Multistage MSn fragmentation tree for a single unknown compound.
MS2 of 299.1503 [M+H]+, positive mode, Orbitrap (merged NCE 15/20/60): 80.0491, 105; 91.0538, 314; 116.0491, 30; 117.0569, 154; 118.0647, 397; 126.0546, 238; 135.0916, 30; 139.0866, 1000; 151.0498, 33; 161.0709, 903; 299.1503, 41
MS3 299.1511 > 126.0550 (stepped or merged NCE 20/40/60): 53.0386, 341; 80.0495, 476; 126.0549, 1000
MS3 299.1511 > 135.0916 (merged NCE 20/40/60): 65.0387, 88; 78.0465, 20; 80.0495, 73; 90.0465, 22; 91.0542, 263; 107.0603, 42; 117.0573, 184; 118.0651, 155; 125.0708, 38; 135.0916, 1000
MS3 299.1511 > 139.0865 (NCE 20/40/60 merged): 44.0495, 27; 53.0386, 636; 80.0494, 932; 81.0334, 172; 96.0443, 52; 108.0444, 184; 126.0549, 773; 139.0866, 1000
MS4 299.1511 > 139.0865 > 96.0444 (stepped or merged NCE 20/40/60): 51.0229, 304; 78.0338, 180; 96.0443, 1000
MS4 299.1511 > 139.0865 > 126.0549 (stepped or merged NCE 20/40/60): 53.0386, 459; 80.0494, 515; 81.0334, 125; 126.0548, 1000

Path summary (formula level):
C16H19N4O2+ -(C8H8N2O2)-> C8H11N2+
C16H19N4O2+ -(C9H8N2O)-> C7H11N2O+ -(C2H5N)-> C5H6NO+
1. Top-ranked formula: C16H18N4O2
2. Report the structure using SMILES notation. CN(Cc1cccc(=O)[nH]1)C(=O)Nc1cccc(C2CC2)n1
